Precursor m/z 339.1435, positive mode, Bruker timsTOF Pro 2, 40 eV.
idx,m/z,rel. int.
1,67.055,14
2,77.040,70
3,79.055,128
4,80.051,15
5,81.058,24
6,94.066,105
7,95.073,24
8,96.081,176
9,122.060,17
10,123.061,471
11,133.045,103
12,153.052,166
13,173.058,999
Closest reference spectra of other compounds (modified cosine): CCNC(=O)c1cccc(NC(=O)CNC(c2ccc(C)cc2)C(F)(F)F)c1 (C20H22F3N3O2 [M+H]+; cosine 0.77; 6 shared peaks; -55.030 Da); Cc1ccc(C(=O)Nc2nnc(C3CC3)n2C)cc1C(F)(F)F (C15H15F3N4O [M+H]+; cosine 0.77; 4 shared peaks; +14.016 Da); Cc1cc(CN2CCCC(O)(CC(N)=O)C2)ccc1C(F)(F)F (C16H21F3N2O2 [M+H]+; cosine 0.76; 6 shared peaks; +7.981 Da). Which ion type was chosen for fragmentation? [M+H]+. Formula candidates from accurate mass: C11H23FN6OS2 (+1.0 ppm), C16H17F3N4O (+2.3 ppm), C8H21F3N6O3S (+4.2 ppm), C15H21F3O5 (+6.3 ppm), C9H22F3N4O4P (+9.3 ppm); 56 CHNOPSFCl formulas within 10 ppm. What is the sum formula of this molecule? C16H17F3N4O. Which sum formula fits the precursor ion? C16H18F3N4O+. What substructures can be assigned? amide; benzene ring; trifluoromethyl. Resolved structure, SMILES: O=C(NC(c1cccc(C)c1)C(F)(F)F)C1CCc2[nH]nnc2C1.
